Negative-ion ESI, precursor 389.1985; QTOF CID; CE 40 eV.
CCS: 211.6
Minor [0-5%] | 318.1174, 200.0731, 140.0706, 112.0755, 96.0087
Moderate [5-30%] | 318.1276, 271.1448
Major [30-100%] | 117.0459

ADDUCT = [M-H]-
CANDIDATE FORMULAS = C23H26N4O2 (+0.5 ppm), C10H25F3N10O3 (-1.4 ppm), C10H28F2N10O2S (-7.1 ppm); 75 CHNOPSFCl formulas within 10 ppm
FORMULA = C23H26N4O2
SMILES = CC(C)N1CC(C(=O)NCc2ccc(Cn3cnc4ccccc43)cc2)CC1=O
